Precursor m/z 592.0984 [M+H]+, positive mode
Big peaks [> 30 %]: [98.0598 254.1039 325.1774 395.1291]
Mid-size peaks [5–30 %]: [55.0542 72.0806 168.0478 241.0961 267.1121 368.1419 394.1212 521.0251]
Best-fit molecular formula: C23H26IN7O2S. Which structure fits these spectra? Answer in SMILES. n1cc(I)c(NCCCNC(=O)c2cccs2)nc1Nc1cccc(NC(=O)N2CCCC2)c1. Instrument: Orbitrap ID-X. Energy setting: 30% (normalized).
